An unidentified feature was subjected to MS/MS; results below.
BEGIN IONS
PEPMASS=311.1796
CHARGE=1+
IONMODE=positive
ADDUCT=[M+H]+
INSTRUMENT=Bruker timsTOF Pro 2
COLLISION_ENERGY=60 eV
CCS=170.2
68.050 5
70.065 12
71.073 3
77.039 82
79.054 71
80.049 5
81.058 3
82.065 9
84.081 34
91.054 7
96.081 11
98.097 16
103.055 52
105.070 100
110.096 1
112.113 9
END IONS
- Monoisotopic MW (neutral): 310.1715
- Formula, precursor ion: C16H27N2O2S+
- Fragment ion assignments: 105.070 C8H9+; 103.055 C8H7+; 98.097 C6H12N+; 96.081 C6H10N+; 84.081 C5H10N+; 79.054 C6H7+; 77.039 C6H5+; 70.065 C4H8N+
- Annotate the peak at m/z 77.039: C6H5+
- If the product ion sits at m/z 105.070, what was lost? C8H18N2O2S
- Any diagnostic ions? 77.039 = phenyl
- Proposed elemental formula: C16H26N2O2S
- Unsaturation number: 5
- Which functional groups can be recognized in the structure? tertiary amine, sulfonamide, benzene ring
- Putative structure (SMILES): Cc1ccc(C)c(S(=O)(=O)N(C)CC2(N(C)C)CCC2)c1
